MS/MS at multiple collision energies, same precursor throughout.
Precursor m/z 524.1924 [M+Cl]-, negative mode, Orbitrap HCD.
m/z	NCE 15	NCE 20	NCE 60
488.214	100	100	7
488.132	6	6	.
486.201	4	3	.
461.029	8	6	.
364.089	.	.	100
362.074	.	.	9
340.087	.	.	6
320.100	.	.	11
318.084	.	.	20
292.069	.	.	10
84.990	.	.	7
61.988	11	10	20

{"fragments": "488.214 C26H29F3N3O3-", "formula": "C26H30F3N3O3", "smiles": "CC1CC(n2c(Nc3ccc(OC(F)(F)F)cc3)nc3cc(CCC(=O)O)ccc32)CC(C)(C)C1"}
